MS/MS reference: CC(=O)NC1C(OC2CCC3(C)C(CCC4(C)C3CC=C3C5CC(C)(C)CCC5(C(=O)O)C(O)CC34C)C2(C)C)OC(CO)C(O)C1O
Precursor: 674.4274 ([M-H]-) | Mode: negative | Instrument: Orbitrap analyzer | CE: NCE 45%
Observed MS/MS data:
DOMINANT, >30%: [100.040 [C4H6NO2-]; 202.072 [C8H12NO5-]]
INTERMEDIATE, 5-30%: [59.013 [C2H3O2-]; 83.014 [C4H3O2-]; 99.008 [C4H3O3-]; 101.024 [C4H5O3-]; 112.040 [C5H6NO2-]; 124.040 [C6H6NO2-]; 140.035 [C6H6NO3-]; 142.051 [C6H8NO3-]; 154.051 [C7H8NO3-]]
MINOR, <5%: [55.019 [C3H3O-]; 58.029 [C2H4NO-]; 128.035 [C5H6NO3-]; 170.046 [C7H8NO4-]; 200.056 [C8H10NO5-]]
